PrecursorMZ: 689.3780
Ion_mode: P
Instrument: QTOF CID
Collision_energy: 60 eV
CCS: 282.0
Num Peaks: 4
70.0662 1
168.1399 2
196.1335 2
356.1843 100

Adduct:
[2M+Na]+
Computed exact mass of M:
333.1940
Predicted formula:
C19H27NO4
What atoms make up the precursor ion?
C38H54N2NaO8+
Annotate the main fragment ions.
356.1843 C19H27NNaO4+
What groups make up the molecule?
amide, alcohol, benzene ring, piperidine
Structure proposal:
CC1(CO)CCCN(C(=O)c2ccc(OC3CCOCC3)cc2)C1
Proper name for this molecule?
{3-methyl-1-[4-(oxan-4-yloxy)benzoyl]piperidin-3-yl}methanol
